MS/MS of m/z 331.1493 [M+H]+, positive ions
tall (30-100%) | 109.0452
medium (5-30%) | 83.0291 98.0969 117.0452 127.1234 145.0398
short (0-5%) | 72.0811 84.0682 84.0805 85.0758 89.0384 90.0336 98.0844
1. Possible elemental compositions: C15H23FN2O3S (+2.1 ppm), C16H24FO4P (+7.3 ppm), C13H27ClO7 (-7.6 ppm), C15H20F2N2O4 (+8.8 ppm); 57 CHNOPSFCl formulas within 10 ppm
2. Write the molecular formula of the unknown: C15H23FN2O3S
3. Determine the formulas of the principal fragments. 127.1234 C7H15N2+, 109.0452 C7H6F+, 98.0969 C6H12N+
4. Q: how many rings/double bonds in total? 5
5. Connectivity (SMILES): Fc1cccc(CS(=O)(=O)N2CCN(C(CC)CO)CC2)c1
6. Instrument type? Bruker timsTOF Pro 2
7. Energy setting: 60 eV
8. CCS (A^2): 176.3
